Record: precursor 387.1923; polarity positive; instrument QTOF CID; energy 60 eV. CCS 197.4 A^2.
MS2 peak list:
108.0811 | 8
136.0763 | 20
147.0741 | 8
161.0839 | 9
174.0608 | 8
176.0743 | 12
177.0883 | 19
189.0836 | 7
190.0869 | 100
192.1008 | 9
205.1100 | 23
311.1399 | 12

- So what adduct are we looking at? [M+H]+
- Give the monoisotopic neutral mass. 386.1842
- Give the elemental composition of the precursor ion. C21H27N2O5+
- Key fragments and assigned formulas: 205.1100 C12H15NO2+; 190.0869 C11H12NO2+; 136.0763 C8H10NO+
- Any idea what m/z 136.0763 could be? C8H10NO+
- m/z 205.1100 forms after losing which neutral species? C9H12NO3
- Formula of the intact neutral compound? C21H26N2O5
- Total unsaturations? 10
- Functional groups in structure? carboxylic acid, methoxy, tertiary amine, benzene ring
- Any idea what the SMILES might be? COc1cc2c(cc1OC)C(CC(=O)O)N(Cc1noc3c1CCCC3)CC2
